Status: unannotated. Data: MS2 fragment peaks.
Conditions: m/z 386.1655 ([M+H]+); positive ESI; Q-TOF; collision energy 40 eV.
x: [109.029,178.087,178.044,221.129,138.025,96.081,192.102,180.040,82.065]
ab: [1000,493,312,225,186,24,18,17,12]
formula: C19H23N5O2S
smiles: Cc1occc1C(=O)NC1CCN(Cc2nc(-c3cnn(C)c3)cs2)CC1
